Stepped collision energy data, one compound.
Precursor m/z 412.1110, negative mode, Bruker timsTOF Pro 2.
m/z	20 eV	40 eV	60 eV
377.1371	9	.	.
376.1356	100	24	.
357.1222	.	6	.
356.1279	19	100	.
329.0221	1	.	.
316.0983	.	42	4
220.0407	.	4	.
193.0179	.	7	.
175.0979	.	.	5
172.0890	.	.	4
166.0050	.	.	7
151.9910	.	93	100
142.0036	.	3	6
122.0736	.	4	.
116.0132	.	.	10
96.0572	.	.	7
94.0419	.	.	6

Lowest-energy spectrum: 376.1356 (C18H20ClFN5O-) on top. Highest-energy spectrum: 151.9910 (C7H3ClNO-) on top.
Adduct	[M+Cl]-
Fragments	376.1356 C18H20ClFN5O-, 151.9910 C7H3ClNO-
Formula	C18H21ClFN5O
Smiles	O=C(CN1CCCC(c2nncn2C2CC2)C1)Nc1cc(Cl)ccc1F
